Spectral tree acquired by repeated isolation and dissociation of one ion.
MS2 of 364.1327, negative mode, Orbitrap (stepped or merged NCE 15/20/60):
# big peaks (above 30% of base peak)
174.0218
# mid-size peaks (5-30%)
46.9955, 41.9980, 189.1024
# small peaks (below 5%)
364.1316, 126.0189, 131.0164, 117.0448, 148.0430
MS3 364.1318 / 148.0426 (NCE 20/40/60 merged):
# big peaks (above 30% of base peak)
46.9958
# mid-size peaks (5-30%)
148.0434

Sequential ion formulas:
C17H22N3O4S-, minus C12H12N2O2 gives C5H10NO2S-
- Which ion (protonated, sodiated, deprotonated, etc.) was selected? [M-H]-
- Give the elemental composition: C17H23N3O4S
- Structural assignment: N1(C(=O)NC(CCSC)C(=O)O)c2ccccc2NC(=O)C1C(C)C
